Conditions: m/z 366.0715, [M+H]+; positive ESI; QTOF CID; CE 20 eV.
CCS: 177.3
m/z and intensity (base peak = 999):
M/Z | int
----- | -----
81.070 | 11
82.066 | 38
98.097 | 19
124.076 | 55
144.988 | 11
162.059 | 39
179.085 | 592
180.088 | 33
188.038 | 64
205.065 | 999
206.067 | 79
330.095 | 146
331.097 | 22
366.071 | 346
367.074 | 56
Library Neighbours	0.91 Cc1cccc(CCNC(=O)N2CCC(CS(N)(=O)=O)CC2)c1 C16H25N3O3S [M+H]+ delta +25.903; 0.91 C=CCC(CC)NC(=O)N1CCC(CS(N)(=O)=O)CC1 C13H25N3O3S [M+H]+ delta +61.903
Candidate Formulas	C20H16NO2PS (+0.8 ppm), C13H20ClN3O3S2 (+2.1 ppm), C19H12FN3O2S (+2.2 ppm), C21H10F3NO2 (-5.9 ppm); 140 CHNOPSFCl formulas within 10 ppm
Formula	C13H20ClN3O3S2
Precursor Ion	C13H21ClN3O3S2+
Rdbe	5
Smiles	C1CC(CS(N)(=O)=O)CCN1C(=O)NCCc1ccc(Cl)s1
Name	N-[2-(5-chlorothiophen-2-yl)ethyl]-4-(sulfamoylmethyl)piperidine-1-carboxamide
